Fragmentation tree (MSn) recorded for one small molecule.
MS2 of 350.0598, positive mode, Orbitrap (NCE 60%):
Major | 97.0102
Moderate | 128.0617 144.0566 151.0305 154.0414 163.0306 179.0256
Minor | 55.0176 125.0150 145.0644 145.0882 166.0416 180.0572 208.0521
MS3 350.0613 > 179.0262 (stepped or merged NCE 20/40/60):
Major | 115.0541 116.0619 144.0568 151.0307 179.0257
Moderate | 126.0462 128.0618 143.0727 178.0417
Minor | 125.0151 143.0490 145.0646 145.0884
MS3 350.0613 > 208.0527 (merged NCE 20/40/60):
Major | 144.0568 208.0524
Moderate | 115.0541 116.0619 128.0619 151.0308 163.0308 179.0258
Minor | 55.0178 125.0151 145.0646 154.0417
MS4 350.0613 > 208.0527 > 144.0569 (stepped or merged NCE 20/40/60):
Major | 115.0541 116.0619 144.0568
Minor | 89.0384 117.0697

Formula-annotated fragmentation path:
C17H17ClNO3S+ -(C7H9NO2S)-> C10H8ClO+
C17H17ClNO3S+ -(C6H6O2S)-> C11H11ClNO+
{"adduct": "[M+H]+", "formula": "C17H16ClNO3S", "smiles": "O=C(O)C1CN(C(=O)Cc2ccsc2)CC1c1ccc(Cl)cc1", "name": "(3S,4R)-4-(4-chlorophenyl)-1-[2-(thiophen-3-yl)acetyl]pyrrolidine-3-carboxylic acid"}
